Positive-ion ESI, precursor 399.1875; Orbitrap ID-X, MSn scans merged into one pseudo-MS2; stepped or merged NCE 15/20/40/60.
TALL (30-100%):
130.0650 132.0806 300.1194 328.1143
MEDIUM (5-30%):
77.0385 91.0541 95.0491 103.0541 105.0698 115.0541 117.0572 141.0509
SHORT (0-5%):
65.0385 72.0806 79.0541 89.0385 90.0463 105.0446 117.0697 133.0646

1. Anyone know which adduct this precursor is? [M+H]+
2. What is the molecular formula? C23H24F2N2O2
3. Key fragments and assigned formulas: 300.1194 C18H16F2NO+; 132.0806 C9H10N+; 130.0650 C9H8N+
4. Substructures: amide, benzene ring, pyrrolidine
5. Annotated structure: c12ccccc1CN(C(=O)Cc1ccc(C(F)F)cc1)C(C(=O)N1CCCC1)C2
